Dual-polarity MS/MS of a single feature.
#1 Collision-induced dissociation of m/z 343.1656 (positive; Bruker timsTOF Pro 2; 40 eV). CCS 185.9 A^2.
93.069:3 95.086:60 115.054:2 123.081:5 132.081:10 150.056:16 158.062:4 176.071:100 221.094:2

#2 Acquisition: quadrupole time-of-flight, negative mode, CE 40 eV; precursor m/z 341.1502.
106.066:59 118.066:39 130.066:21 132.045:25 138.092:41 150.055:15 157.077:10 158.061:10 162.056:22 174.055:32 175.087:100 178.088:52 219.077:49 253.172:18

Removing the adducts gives 342.1583 from 343.1656 as [M+H]+, 342.1575 from 341.1502 as [M-H]-.
Which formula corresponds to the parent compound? C19H22N2O4. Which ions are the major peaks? from the [M-H]- precursor, 219.077 C11H11N2O3-; 178.088 C10H12NO2-; 175.087 C10H11N2O-; 138.092 C8H12NO-; 106.066 C7H8N-. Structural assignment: O=C(O)c1ccc2c(c1)CCC(NC(=O)C1CCCC13CC3)C(=O)N2.
